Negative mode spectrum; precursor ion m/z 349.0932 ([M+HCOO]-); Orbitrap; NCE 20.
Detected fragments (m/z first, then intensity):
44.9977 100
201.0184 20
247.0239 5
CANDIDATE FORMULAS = C16H16O6 (+1.0 ppm), C14H18F2O3S (+1.7 ppm), C17H20OS2 (-1.8 ppm), C9H22ClFN4S2 (-2.8 ppm), C10H17N4O5P (+4.4 ppm); 28 CHNOPSFCl formulas within 5 ppm
FORMULA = C16H16O6
CLASS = Phenylpropanoids and polyketides > Coumarins and derivatives
NP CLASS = Shikimates and Phenylpropanoids; Coumarins
GROUPS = alcohol; benzene ring; furan
NAME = Oxypeucedanin
SMILES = CC(C)(O)C(O)COc1c2ccoc2cc2oc(=O)ccc12
REPORTED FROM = Prangos pabularia, Prangos latiloba, Prangos bucharica, among others
